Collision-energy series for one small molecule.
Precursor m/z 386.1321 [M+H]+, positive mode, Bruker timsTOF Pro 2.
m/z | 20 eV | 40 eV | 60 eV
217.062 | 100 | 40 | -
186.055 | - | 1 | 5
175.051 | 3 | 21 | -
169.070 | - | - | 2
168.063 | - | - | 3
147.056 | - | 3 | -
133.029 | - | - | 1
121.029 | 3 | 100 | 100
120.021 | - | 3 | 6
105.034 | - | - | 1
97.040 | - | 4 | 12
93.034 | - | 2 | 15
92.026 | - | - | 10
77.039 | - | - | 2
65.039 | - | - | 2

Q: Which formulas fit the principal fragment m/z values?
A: 217.062 C11H9N2O3+; 97.040 C4H5N2O+; 93.034 C6H5O+
Q: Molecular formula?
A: C20H17F2N3O3
Q: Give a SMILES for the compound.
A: Cc1nc(COc2ccccc2C(=O)N2CCCc3c(F)ccc(F)c32)no1
Q: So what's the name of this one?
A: 5,8-difluoro-1-{2-[(5-methyl-1,2,4-oxadiazol-3-yl)methoxy]benzoyl}-1,2,3,4-tetrahydroquinoline
